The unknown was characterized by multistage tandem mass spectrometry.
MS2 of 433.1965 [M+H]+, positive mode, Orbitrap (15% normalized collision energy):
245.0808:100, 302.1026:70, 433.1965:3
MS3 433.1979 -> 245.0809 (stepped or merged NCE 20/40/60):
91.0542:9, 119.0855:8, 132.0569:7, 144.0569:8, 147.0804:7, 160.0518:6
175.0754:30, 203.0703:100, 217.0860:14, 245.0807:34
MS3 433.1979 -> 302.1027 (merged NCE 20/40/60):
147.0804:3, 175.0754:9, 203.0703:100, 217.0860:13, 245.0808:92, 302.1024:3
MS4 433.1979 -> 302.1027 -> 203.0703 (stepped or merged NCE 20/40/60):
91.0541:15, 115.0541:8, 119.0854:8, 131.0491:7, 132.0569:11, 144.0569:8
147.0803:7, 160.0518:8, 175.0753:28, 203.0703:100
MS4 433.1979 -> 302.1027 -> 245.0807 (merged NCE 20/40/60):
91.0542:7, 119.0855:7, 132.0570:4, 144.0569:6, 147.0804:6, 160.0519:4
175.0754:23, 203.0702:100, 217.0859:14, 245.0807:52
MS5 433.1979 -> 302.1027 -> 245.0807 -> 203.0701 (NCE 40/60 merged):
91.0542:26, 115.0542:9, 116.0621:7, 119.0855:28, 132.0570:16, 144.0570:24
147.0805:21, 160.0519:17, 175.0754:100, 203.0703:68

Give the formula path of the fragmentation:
C22H29N2O7+ -(C8H16N2O3)-> C14H13O4+
C22H29N2O7+ -(C6H13NO2)-> C16H16NO5+ -(C4H5NO2)-> C12H11O3+
C22H29N2O7+ -(C6H13NO2)-> C16H16NO5+ -(C2H3NO)-> C14H13O4+ -(C2H2O)-> C12H11O3+
1. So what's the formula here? C22H28N2O7
2. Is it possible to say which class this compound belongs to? Organic acids and derivatives / Carboxylic acids and derivatives
3. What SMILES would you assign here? C(C)(C)CC(NC(=O)CNC(=O)CCc1c(C)c2ccc(O)c(C)c2oc1=O)C(=O)O
4. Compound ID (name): EiM07-28458
